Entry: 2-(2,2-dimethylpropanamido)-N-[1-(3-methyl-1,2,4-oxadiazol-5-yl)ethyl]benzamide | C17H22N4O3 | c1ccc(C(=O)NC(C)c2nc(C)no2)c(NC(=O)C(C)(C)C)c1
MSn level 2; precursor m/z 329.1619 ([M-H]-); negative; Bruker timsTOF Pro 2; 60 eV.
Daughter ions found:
strong [> 30 %]: 92.0516,159.0557,176.1054,201.1031
medium [5–30 %]: 100.0784,126.0916,144.0481,212.0487
Collision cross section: 181.0
